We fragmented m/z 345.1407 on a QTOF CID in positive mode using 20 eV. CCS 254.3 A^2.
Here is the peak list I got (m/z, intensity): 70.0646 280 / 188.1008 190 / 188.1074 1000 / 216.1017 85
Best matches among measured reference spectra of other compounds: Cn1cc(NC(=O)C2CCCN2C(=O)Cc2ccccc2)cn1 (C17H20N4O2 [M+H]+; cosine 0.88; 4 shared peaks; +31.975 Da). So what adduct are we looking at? [M+H]+. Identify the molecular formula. C19H18F2N2O2. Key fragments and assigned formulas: 216.1017 C13H14NO2+; 188.1074 C12H14NO+; 70.0646 C4H8N+. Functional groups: amide, benzene ring, pyrrolidine, aryl fluoride. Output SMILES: O=C(Nc1cc(F)ccc1F)C1CCCN1C(=O)Cc1ccccc1.
